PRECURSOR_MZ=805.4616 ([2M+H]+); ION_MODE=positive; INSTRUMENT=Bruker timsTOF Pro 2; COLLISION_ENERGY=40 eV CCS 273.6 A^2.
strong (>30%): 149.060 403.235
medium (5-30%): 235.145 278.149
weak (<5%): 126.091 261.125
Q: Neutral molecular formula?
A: C21H30N4O4
Q: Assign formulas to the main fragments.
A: 403.235 C21H31N4O4+, 278.149 C14H20N3O3+, 235.145 C13H19N2O2+, 149.060 C9H9O2+, 126.091 C7H12NO+
Q: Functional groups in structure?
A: amide; lactam; methoxy; urea; benzene ring; piperazine
Q: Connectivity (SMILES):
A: CCCN1CC(NC(=O)N2CCN(C(=O)c3ccc(C)c(OC)c3)CC2)CC1=O
Q: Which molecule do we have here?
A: 4-(3-methoxy-4-methylbenzoyl)-N-(5-oxo-1-propylpyrrolidin-3-yl)piperazine-1-carboxamide
